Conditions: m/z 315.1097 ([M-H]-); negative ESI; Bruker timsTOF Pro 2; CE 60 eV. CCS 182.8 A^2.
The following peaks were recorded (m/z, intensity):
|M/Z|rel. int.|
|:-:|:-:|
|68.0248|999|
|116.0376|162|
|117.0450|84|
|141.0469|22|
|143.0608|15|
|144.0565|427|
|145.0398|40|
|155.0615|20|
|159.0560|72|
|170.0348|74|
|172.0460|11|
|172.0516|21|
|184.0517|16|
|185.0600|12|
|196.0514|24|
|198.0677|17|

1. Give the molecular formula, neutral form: C15H16N4O4
2. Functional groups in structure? carboxylic acid, amide, benzene ring, morpholine
3. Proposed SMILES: O=C(O)CC1CN(C(=O)c2cccc(-n3cncn3)c2)CCO1
